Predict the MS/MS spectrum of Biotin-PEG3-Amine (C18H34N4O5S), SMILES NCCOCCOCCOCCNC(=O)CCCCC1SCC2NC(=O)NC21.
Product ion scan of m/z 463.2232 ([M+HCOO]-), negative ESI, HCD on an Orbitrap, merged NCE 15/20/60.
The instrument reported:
strong (>30%): 417.2165
medium (5-30%): 44.9978 371.2288
weak (<5%): 41.9982
